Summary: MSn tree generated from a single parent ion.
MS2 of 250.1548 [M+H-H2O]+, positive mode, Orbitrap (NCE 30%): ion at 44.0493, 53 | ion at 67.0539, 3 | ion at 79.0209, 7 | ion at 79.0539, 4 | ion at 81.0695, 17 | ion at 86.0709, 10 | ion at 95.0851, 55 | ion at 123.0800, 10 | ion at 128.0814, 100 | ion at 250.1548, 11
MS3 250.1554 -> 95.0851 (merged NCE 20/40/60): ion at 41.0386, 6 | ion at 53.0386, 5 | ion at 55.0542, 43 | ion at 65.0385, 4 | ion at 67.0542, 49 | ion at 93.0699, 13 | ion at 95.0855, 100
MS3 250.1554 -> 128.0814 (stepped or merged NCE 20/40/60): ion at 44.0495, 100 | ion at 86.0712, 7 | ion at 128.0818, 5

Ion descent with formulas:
C13H20N3O2+ -(C6H9N3O2)-> C7H11+
C13H20N3O2+ -(C8H10O)-> C5H10N3O+
Suggest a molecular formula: C13H21N3O3. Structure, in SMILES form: Cc1nc(CN(C)C(=O)CC2CCCCC2O)no1.
